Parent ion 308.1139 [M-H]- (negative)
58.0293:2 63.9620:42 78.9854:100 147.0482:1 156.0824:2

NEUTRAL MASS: 309.1210
CANDIDATE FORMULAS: C11H15F4N5O (-0.3 ppm), C13H21F2NO3S (+0.5 ppm), C11H16ClN9 (-1.8 ppm); 15 CHNOPSFCl formulas within 5 ppm
FORMULA: C13H21F2NO3S
SMILES: O=C(CS(=O)(=O)C1CCCC1)NC1CCC(F)(F)CC1
INSTRUMENT: Orbitrap ID-X
COLLISION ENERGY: NCE 60
